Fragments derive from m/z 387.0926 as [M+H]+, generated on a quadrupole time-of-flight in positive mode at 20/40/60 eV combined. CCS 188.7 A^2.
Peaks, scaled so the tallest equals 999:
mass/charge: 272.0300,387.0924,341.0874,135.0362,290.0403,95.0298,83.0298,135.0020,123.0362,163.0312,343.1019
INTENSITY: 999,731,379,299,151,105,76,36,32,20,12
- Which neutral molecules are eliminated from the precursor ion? CH2O2 (formic acid (or H2O + CO)) to 341.0874
- Provide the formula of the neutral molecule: C18H15FN4O3S
- Write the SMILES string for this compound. O=C(O)C1CCCN1C(=O)c1nc(-c2cccs2)n(-c2ccc(F)cc2)n1
